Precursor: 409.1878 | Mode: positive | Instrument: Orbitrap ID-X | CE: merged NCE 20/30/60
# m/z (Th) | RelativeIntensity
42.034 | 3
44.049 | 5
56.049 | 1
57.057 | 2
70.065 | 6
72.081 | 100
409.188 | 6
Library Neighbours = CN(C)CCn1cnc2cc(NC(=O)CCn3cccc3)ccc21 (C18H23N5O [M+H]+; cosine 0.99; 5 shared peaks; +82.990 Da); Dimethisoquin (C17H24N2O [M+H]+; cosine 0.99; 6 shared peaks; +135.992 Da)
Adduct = [M+H]+
Candidate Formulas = C10H27F2N8O5P (-1.2 ppm), C22H24N4O4 (+1.9 ppm), C13H31Cl2FN6O3 (-3.3 ppm), C17H30FN2O6P (-5.0 ppm); 61 CHNOPSFCl formulas within 5 ppm
Formula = C22H24N4O4
Fragments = 72.081 C4H10N+, 70.065 C4H8N+, 44.049 C2H6N+
Groups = amide, tertiary amine, benzene ring, pyrazole
Smiles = CN(C)CCOc1cc(-c2cn[nH]c2)ccc1NC(=O)C1COc2ccccc2O1
